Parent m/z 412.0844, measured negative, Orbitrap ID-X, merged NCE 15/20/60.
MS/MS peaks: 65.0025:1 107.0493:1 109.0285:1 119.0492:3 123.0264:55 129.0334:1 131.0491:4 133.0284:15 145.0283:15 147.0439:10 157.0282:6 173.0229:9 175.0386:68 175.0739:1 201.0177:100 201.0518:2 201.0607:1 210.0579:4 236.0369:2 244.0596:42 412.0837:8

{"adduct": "[M-H]-", "neutral_mass": "413.0933", "precursor_ion": "C21H18NO6S-", "fragments": "201.0177 C11H5O4-; 175.0386 C10H7O3-; 123.0264 C7H7S-", "formula": "C21H19NO6S", "rdbe": "13", "class": "Organic acids and derivatives / Carboxylic acids and derivatives", "smiles": "O=C(Cc1cc(=O)oc2cc(O)ccc12)NC(CSCc1ccccc1)C(=O)O", "name": "EiM07-29661"}
